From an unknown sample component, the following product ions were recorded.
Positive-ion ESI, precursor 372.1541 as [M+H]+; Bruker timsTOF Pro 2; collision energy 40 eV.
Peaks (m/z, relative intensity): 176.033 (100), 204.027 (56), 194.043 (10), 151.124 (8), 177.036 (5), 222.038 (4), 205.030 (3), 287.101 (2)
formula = C17H20F3N3O3
groups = amide, pyridine, piperidine, trifluoromethyl
smiles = N1(C(=O)c2ccc(OCC(F)(F)F)cn2)CCCC(C(=O)NC2CC2)C1
name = N-cyclopropyl-1-[5-(2,2,2-trifluoroethoxy)pyridine-2-carbonyl]piperidine-3-carboxamide
